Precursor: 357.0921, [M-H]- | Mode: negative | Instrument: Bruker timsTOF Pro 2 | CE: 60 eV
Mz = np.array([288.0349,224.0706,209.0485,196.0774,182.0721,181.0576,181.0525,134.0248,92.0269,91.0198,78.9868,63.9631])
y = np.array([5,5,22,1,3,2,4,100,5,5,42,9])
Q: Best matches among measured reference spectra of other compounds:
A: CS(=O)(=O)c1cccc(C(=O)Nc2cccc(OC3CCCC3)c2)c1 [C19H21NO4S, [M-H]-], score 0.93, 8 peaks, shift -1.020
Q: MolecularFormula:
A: C18H18N2O4S
Q: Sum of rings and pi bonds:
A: 11
Q: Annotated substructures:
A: amide, sulfone, nitrile, benzene ring
Q: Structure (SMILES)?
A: CS(=O)(=O)c1cccc(C(=O)Nc2cccc(OCCCC#N)c2)c1
Q: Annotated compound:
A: N-[3-(3-cyanopropoxy)phenyl]-3-methanesulfonylbenzamide
